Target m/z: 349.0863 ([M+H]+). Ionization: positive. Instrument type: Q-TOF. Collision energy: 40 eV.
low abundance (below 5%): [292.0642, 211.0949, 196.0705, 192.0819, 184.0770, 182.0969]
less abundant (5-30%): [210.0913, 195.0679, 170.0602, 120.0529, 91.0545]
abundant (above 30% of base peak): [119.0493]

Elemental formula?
C16H16N2O5S
Give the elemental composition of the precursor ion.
C16H17N2O5S+
Give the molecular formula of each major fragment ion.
210.0913 C14H12NO+, 119.0493 C8H7O+, 91.0545 C7H7+
Loss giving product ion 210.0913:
C2H5NO4S
Substructures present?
carboxylic acid; amide; sulfonamide; benzene ring
Elucidated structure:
Cc1ccccc1C(=O)Nc1cccc(S(=O)(=O)NCC(=O)O)c1
